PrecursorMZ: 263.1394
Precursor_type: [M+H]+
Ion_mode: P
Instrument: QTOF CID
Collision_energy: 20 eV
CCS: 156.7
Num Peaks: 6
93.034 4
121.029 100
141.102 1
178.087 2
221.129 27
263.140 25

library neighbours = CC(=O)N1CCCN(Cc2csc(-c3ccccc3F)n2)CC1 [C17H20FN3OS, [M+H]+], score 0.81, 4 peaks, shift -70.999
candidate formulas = C14H18N2O3 (+1.5 ppm), C13H23ClO3 (-5.5 ppm), C9H18F4N2O2 (+6.4 ppm), C7H15FN8O2 (+7.3 ppm), C14H18F4 (-8.9 ppm); 13 CHNOPSFCl formulas within 10 ppm
formula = C14H18N2O3
smiles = C1CN(C(C)=O)CCCN1C(=O)c1cccc(O)c1
